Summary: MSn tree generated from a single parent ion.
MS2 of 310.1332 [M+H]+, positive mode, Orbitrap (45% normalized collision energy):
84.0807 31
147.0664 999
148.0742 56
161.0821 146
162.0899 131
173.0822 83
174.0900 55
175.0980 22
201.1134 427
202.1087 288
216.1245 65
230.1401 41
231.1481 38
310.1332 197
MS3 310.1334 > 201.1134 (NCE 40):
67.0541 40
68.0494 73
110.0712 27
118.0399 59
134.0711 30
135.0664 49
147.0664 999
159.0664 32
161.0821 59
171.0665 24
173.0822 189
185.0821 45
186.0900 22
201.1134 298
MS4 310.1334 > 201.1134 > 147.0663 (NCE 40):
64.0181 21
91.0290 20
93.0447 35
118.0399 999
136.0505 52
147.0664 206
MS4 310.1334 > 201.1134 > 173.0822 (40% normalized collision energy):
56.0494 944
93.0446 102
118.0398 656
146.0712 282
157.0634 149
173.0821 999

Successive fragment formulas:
C13H20N5O2S+ -(C2H7NO2S)-> C11H13N4+ -(C4H6)-> C7H7N4+
C13H20N5O2S+ -(C2H7NO2S)-> C11H13N4+ -(C2H4)-> C9H9N4+
Provide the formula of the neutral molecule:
C13H19N5O2S
Best-matching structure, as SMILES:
CN(C1CCN(c2ncnc3[nH]ccc23)CC1)S(C)(=O)=O
